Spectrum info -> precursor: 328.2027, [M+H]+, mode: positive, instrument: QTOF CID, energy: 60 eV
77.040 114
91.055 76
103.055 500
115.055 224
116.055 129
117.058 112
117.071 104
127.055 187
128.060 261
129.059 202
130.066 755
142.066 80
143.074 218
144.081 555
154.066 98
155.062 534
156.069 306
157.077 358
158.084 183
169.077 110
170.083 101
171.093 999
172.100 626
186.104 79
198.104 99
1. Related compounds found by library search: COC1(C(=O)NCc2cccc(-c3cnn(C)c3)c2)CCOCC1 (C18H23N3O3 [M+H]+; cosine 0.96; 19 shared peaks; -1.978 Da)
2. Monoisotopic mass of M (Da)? 327.1947
3. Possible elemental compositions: C11H27ClFN7O (+1.4 ppm), C19H25N3O2 (+2.3 ppm), C12H30FN5S2 (+8.4 ppm), C16H26F5N (-9.5 ppm); 27 CHNOPSFCl formulas within 10 ppm
4. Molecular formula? C19H25N3O2
5. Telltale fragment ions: 77.040 = phenyl
6. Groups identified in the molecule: amide; benzene ring; pyrazole
7. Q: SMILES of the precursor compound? CCOC1(C(=O)NCc2cccc(-c3cnn(C)c3)c2)CCCC1
